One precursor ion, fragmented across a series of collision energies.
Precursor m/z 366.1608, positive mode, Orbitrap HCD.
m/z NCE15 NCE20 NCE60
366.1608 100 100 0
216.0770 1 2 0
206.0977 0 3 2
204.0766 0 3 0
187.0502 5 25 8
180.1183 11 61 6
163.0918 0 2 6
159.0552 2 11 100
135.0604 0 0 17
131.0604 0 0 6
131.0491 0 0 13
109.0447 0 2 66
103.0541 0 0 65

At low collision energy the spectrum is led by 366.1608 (C21H21FN3O2+); at high energy, 159.0552 (C9H7N2O+) takes over.
1. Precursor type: [M+H]+
2. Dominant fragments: 187.0502 C10H7N2O2+; 180.1183 C11H15FN+; 159.0552 C9H7N2O+; 135.0604 C9H8F+; 109.0447 C7H6F+; 103.0541 C8H7+
3. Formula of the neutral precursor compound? C21H20FN3O2
4. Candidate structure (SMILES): c1(=O)[nH]nc(CC(=O)N2CCCC2Cc2ccc(F)cc2)c2ccccc12
